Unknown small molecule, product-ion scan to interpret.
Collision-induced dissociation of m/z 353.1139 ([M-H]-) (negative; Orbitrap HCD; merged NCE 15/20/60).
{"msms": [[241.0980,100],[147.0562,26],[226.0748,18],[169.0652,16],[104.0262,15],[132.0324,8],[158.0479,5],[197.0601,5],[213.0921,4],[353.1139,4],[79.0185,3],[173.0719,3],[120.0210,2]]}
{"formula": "C19H18N2O5", "smiles": "c1(C2CC(c3ccc(OC)cc3)=NN2C(=O)C2CC2C(=O)O)ccco1"}
